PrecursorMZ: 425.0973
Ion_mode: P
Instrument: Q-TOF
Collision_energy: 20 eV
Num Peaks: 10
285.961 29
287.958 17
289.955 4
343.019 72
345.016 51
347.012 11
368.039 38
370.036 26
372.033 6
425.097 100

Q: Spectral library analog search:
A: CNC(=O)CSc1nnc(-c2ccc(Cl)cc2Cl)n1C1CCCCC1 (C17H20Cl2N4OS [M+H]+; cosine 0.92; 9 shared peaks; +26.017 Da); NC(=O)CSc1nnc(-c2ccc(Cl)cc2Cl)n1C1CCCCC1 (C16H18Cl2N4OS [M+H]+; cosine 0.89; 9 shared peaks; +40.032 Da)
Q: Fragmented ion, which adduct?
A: [M+H]+
Q: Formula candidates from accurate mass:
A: C19H22Cl2N4OS (+2.1 ppm), C16H26Cl2N4OS2 (-5.9 ppm), C13H20F4N2O7S (-6.4 ppm), C14H24ClF3N2O3S2 (+7.4 ppm); 276 CHNOPSFCl formulas within 10 ppm
Q: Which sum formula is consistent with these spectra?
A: C19H22Cl2N4OS
Q: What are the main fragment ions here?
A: 368.039 C16H16Cl2N3OS+; 343.019 C13H13Cl2N4OS+; 285.961 C10H6Cl2N3OS+
Q: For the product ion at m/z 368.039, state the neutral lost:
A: C3H7N
Q: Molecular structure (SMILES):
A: n1nc(SCC(=O)NC2CC2)n(C2CCCCC2)c1-c1ccc(Cl)cc1Cl
